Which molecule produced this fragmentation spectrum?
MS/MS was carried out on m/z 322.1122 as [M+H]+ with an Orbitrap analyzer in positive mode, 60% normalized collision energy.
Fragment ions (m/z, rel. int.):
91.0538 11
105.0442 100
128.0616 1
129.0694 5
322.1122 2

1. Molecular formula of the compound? C17H15N5S
2. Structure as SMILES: c1ccc(CCCc2nn3c(-c4cccnc4)nnc3s2)cc1
